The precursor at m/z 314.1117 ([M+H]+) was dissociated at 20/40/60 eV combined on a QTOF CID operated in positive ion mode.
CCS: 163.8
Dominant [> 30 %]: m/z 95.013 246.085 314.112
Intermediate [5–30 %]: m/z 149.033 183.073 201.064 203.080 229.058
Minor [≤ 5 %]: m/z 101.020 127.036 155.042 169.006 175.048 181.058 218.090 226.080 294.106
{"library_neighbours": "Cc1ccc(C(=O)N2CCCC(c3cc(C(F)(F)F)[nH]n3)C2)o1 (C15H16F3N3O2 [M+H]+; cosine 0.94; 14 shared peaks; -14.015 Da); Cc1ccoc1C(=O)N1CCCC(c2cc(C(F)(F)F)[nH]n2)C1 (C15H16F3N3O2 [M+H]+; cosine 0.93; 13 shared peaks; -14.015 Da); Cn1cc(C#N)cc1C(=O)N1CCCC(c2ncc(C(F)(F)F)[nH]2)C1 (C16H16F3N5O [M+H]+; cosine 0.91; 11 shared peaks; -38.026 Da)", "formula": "C14H14F3N3O2", "fragments": "246.085 C10H11F3N3O+; 203.080 C9H10F3N2+; 95.013 C5H3O2+", "smiles": "O=C(c1ccco1)N1CCCC(c2cc(C(F)(F)F)[nH]n2)C1"}
